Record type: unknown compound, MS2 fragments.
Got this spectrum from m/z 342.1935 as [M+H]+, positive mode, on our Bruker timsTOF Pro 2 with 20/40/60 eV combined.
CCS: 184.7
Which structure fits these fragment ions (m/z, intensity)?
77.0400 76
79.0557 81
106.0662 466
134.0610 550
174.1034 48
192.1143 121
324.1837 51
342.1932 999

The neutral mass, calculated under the [M+H]+ assumption, is 342.1935 - 1.0073 = 341.1862 Da.
Of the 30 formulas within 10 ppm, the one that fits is C18H23N5O2 (+3.1 ppm, RDBE 10).
Annotated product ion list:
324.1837 C18H22N5O+, loss of water (H2O)
192.1143 C10H14N3O+, loss of C8H10N2O
134.0610 C8H8NO+, loss of C10H16N4O
106.0662 C7H8N+, loss of C11H16N4O2
77.0400 C6H5+, loss of C12H19N5O2
Fragment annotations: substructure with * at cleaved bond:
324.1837 *C(CCC(*)c1nc(C2CC2)n[nH]1)CNC(=O)c1ccc(C)nc1C
192.1143 *CC1CCC(c2nc(C3CC3)n[nH]2)O1
134.0610 *C(=O)c1ccc(C)nc1C
106.0662 *c1ccc(C)nc1C
Formula C18H23N5O2 - structure Cc1ccc(C(=O)NCC2CCC(c3nc(C4CC4)n[nH]3)O2)c(C)n1.
